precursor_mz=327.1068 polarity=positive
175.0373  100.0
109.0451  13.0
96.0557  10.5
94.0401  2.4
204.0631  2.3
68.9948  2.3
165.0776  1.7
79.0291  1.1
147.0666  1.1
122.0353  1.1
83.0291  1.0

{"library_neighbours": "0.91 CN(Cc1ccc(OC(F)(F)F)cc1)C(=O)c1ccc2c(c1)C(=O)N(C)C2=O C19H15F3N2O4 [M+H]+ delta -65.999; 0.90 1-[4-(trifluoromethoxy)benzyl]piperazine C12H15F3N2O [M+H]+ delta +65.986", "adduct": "[M+H]+", "formula": "C14H13F3N4O2", "fragments": "175.0373 C8H6F3O+, 96.0557 C4H6N3+", "groups": "amide, benzene ring, trifluoromethyl", "smiles": "CN(Cc1ccc(OC(F)(F)F)cc1)C(=O)c1nccnc1N", "instrument": "Bruker timsTOF Pro 2", "collision_energy": "40 eV", "ccs": "164.4"}
